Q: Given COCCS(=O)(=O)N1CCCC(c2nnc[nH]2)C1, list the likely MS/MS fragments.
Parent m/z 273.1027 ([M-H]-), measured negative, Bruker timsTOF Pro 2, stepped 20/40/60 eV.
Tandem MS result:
mz,intensity,formula
82.042,9,C3H4N3-
94.041,13,C4H4N3-
106.029,4,
120.056,5,C6H6N3-
121.051,6,C5H5N4-
149.084,70,C7H9N4-
151.099,39,C7H11N4-
241.076,100,C9H13N4O2S-
CCS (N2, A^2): 224.0
